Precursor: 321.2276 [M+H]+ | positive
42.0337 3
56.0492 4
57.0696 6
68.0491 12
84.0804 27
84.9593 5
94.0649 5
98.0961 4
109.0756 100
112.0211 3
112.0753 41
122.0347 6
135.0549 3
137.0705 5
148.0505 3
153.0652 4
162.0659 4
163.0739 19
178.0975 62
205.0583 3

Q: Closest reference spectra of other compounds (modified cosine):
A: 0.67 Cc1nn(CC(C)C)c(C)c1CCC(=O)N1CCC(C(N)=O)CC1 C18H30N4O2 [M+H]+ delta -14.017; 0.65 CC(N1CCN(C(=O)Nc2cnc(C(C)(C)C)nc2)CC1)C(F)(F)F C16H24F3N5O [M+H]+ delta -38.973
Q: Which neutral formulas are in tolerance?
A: C12H29ClN8 (-0.1 ppm), C17H36OS2 (-1.4 ppm), C17H28N4O2 (-2.8 ppm); 7 CHNOPSFCl formulas within 5 ppm
Q: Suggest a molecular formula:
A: C17H28N4O2
Q: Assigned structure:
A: C(NC(=O)C1CCN(C(=O)Cc2c(C)n[nH]c2C)CC1)C(C)C
Q: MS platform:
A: Orbitrap ID-X
Q: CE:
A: NCE 60
